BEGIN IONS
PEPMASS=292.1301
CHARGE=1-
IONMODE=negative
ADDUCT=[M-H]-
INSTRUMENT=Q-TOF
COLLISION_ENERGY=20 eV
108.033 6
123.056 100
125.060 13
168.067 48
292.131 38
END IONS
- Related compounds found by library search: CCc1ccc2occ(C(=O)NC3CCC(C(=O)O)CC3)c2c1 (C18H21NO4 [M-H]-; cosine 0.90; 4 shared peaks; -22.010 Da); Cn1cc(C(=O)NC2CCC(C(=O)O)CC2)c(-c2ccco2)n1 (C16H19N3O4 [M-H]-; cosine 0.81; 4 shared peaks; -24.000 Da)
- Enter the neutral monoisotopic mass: 293.1376
- Anyone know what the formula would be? C14H19N3O4
- Formula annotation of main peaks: 168.067 C8H10NO3-; 125.060 C7H9O2-; 123.056 C6H7N2O-; 108.033 C5H4N2O-
- Sum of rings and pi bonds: 7
- Identify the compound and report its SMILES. COc1cc(NC(=O)NC2CCC(C(=O)O)CC2)ccn1
